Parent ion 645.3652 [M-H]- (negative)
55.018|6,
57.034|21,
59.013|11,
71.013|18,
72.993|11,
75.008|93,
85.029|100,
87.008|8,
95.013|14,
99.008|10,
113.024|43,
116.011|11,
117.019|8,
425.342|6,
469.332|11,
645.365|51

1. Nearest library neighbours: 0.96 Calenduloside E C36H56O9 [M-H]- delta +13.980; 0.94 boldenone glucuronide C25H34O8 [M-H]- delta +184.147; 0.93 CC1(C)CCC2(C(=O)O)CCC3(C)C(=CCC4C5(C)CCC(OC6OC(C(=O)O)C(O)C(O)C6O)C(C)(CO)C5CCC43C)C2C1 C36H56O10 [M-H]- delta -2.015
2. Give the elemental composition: C36H54O10
3. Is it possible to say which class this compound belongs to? Lipids and lipid-like molecules / Prenol lipids
4. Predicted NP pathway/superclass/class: Terpenoids > Triterpenoids > Oleanane triterpenoids
5. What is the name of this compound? Monoglucuronylglycyrrhetinic acid
6. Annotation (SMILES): OC1C(OC2CCC3(C)C(CCC4(C)C3C(=O)C=C3C5CC(C)(C(=O)O)CCC5(C)CCC34C)C2(C)C)OC(C(=O)O)C(O)C1O
7. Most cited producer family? Fabaceae
8. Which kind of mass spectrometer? Orbitrap ID-X
9. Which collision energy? stepped or merged NCE 20/60
